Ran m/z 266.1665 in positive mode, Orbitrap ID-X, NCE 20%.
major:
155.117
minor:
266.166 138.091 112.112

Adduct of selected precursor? [M+H]+
What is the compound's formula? C14H20FN3O
What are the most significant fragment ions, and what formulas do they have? 155.117 C8H15N2O+; 112.112 C7H14N+
List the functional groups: primary amine, urea, benzene ring, piperidine, aryl fluoride
2D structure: NCCC1CCN(C(=O)Nc2cccc(F)c2)CC1
